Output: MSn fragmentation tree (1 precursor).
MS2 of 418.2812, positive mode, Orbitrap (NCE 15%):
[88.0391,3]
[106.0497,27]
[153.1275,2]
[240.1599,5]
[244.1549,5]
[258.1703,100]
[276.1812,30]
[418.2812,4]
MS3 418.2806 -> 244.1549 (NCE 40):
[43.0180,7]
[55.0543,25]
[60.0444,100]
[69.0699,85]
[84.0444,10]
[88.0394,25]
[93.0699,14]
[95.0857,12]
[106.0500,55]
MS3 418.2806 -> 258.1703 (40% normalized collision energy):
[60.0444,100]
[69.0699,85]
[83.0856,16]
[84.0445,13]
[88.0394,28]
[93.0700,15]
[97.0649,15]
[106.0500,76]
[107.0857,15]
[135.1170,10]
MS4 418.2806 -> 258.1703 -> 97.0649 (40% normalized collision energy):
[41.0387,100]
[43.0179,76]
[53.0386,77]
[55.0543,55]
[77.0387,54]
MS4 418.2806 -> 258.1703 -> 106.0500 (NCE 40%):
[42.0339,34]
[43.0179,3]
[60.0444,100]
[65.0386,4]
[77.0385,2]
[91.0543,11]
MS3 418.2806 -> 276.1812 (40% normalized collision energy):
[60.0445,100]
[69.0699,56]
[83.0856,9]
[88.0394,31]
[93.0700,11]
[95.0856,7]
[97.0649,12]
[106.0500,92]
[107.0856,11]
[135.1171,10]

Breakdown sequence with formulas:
C21H40NO7+ -(C9H18O3)-> C12H22NO4+
C21H40NO7+ -(C8H16O3)-> C13H24NO4+ -(C7H15NO3)-> C6H9O+
C21H40NO7+ -(C8H16O3)-> C13H24NO4+ -(C10H16O)-> C3H8NO3+
C21H40NO7+ -(C8H14O2)-> C13H26NO5+
What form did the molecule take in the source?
[M+H]+
Proposed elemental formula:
C21H39NO7
Superclass/class:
Organic acids and derivatives > Carboxylic acids and derivatives > Amino acids, peptides, and analogues
Structure, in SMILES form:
CC(C)CCCCC(CC(=O)NC(CO)C(=O)O)OC(=O)CC(O)CCC(C)C
Compound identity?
3-hydroxy-2-[[3-(3-hydroxy-6-methylheptanoyl)oxy-8-methylnonanoyl]amino]propanoic acid
